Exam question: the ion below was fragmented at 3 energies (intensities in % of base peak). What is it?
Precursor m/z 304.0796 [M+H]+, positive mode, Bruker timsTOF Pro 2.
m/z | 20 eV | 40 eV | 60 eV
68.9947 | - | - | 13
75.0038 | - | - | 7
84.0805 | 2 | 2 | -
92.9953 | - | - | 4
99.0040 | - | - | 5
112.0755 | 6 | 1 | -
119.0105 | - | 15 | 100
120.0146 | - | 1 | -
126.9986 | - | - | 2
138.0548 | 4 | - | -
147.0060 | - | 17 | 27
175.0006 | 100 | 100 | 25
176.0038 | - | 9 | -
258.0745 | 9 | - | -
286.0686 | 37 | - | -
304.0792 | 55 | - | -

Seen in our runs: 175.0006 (C7H2F3O2+) tops the low-energy scan, 119.0105 (C5H2F3+) tops the high-energy scan.
Fragments: 286.0686 C13H11F3NO3+; 175.0006 C7H2F3O2+; 147.0060 C6H2F3O+; 119.0105 C5H2F3+
Formula: C13H12F3NO4
Smiles: CC1CN(C(=O)c2cc(F)c(F)c(O)c2F)CC1C(=O)O
